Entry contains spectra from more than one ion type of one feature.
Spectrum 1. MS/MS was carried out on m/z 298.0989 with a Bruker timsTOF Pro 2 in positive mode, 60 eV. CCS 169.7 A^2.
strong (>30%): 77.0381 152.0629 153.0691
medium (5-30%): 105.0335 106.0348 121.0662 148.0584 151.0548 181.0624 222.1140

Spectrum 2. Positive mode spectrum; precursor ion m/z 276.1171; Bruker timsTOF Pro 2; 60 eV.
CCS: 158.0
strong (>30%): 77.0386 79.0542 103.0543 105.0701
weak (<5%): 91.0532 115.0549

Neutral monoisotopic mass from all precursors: 275.1097 from 298.0989 as [M+Na]+; 275.1098 from 276.1171 as [M+H]+.
Q: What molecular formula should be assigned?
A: C14H17N3OS
Q: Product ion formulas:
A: from the [M+H]+ precursor, 105.0701 C8H9+, 103.0543 C8H7+, 79.0542 C6H7+, 77.0386 C6H5+
Q: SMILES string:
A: C=C(C)CSc1n[nH]c(=O)n1CCc1ccccc1
